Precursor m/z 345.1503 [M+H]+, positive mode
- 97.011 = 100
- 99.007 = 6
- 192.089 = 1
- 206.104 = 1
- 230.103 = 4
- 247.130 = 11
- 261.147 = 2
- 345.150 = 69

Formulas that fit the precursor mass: C16H20N6OS (+3.2 ppm), C13H30ClN2O2PS (-6.9 ppm), C10H25ClN6O3S (+9.5 ppm); 67 CHNOPSFCl formulas within 10 ppm. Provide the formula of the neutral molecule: C16H20N6OS. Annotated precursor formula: C16H21N6OS+. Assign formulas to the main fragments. 247.130 C11H15N6O+, 230.103 C11H12N5O+, 97.011 C5H5S+. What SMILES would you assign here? Cn1ncc2c(=O)[nH]c(N3CCCN(Cc4cccs4)CC3)nc21. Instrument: Bruker timsTOF Pro 2. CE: 20 eV. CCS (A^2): 174.5.
